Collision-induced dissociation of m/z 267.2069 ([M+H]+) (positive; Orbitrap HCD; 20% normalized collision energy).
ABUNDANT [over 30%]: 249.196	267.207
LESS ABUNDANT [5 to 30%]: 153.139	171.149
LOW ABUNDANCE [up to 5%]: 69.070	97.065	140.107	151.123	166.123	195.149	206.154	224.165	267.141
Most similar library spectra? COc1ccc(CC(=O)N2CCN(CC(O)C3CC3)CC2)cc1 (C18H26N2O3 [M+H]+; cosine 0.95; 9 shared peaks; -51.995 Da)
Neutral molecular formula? C15H26N2O2
How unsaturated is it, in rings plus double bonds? 4
SMILES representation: C1CC1C(O)CN1CCN(C(=O)C2CCCC2)CC1
